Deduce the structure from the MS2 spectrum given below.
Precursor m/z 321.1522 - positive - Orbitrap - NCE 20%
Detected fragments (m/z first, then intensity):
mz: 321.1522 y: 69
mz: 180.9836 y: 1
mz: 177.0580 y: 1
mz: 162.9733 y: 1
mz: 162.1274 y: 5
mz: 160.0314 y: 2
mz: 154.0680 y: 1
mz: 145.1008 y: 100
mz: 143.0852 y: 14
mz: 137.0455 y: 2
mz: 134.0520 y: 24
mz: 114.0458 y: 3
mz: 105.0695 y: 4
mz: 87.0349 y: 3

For [M+H]+ the neutral molecule weighs 321.1522 - 1.0073 = 320.1449.
Elemental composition C16H18F2N4O (+0.2 ppm, RDBE 9), picked from 19 formulas within 5 ppm.
Annotated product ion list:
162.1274 C11H16N+, loss of C5H3F2N3O
145.1008 C11H13+, loss of C5H6F2N4O
143.0852 C11H11+, loss of C5H8F2N4O
134.0520 C4H6F2N3+, loss of C12H13NO
105.0695 C8H9+, loss of C8H10F2N4O
Substructures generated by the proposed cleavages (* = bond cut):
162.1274 *N1CC(Cc2ccccc2C)C1
145.1008 *CC(C*)Cc1ccccc1C
143.0852 *CC(C*)Cc1ccccc1C
134.0520 *Nc1cnn(C(F)F)c1
Formula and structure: C16H18F2N4O; C(F)(F)n1cc(NC(=O)N2CC(Cc3ccccc3C)C2)cn1
